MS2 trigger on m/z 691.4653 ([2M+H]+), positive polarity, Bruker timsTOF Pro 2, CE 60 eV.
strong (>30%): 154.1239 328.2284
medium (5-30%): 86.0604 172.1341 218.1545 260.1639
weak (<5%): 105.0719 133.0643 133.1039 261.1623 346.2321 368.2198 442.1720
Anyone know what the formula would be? C21H31NO3. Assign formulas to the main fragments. 328.2284 C21H30NO2+, 218.1545 C14H20NO+, 172.1341 C9H18NO2+, 154.1239 C9H16NO+, 86.0604 C4H8NO+. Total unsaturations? 7. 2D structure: CC(C)c1ccc(CCC(=O)N2CCOCC2C2CCCC2O)cc1.
